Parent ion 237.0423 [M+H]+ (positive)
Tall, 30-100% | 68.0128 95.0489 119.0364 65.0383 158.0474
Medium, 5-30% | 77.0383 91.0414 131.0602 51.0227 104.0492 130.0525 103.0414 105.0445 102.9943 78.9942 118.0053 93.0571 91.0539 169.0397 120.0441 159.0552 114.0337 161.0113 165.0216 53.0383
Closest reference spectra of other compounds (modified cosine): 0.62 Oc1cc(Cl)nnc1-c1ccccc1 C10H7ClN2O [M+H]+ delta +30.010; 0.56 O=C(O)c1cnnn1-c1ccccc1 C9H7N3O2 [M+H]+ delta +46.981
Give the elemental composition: C11H9ClN2O2
Exercise: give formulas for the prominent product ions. 169.0397 C10H5N2O+; 161.0113 C5H6ClN2O2+; 159.0552 C9H7N2O+; 158.0474 C9H6N2O+; 77.0383 C6H5+
How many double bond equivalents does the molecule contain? 8
Compound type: Organoheterocyclic compounds > Diazines > Pyridazines and derivatives
Structure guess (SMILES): COc1cc(Cl)nn(-c2ccccc2)c1=O
Instrument: Orbitrap ID-X
CE: 60% (normalized)
